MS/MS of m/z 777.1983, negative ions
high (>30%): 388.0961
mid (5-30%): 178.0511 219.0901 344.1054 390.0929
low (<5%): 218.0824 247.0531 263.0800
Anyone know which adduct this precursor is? [2M-H]-. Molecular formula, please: C20H20ClNO5. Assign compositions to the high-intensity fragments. 388.0961 C20H19ClNO5-, 344.1054 C19H19ClNO3-, 178.0511 C9H8NO3-. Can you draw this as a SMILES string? COc1cc(C(=O)N2CCC(C(=O)O)C2)ccc1OCc1ccc(Cl)cc1. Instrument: Bruker timsTOF Pro 2. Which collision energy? stepped 20/40/60 eV. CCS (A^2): 269.2.
